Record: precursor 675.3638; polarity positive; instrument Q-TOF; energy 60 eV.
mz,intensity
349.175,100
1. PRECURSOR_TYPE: [2M+Na]+
2. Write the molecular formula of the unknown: C17H22N6O
